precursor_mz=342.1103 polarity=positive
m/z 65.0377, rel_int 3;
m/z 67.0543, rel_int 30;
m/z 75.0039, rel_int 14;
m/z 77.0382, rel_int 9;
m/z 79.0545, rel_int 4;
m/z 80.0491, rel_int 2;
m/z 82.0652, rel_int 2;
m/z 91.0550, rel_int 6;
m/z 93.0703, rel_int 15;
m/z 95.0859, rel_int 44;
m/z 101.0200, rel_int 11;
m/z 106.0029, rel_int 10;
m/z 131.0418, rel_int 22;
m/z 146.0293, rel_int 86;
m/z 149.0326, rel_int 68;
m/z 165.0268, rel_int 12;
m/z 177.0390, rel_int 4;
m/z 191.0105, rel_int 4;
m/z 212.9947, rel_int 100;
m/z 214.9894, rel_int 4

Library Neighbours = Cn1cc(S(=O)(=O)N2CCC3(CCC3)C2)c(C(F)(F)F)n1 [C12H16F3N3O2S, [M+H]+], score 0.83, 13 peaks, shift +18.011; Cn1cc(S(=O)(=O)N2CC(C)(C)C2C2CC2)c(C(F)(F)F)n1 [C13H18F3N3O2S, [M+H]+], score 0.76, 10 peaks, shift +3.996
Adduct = [M+H]+
Formula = C12H18F3N3O3S
Fragments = 212.9947 C5H4F3N2O2S+, 149.0326 C5H4F3N2+, 131.0418 C5H5F2N2+, 95.0859 C7H11+, 93.0703 C7H9+, 79.0545 C6H7+, 77.0382 C6H5+, 67.0543 C5H7+
Name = N-[(5,5-dimethyloxolan-2-yl)methyl]-1-methyl-3-(trifluoromethyl)-1H-pyrazole-4-sulfonamide
Smiles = FC(F)(F)c1nn(C)cc1S(=O)(=O)NCC1CCC(C)(C)O1
Instrument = Bruker timsTOF Pro 2
Collision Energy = 60 eV
Ccs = 167.5
